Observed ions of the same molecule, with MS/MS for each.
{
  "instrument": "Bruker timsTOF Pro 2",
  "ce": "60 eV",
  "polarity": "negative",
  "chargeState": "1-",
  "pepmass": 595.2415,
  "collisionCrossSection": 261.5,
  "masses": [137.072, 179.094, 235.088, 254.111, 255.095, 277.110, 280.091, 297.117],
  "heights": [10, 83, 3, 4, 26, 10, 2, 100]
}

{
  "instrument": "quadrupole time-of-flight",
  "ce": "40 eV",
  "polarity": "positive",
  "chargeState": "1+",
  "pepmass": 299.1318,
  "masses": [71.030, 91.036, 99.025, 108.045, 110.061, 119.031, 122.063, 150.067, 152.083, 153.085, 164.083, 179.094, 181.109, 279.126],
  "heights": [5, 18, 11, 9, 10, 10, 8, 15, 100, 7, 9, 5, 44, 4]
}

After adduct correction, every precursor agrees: 298.1244 from 595.2415 as [2M-H]-; 298.1245 from 299.1318 as [M+H]+.
{"formula": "C13H16F2N4O2", "fragments": "from the [2M-H]- precursor, 297.117 C13H15F2N4O2-, 277.110 C13H14FN4O2-, 254.111 C12H14F2N3O-, 179.094 C8H11N4O-, 137.072 C7H9N2O-", "smiles": "Nc1nc(O)cc(C2CCN(C(=O)C3CC(F)(F)C3)C2)n1"}
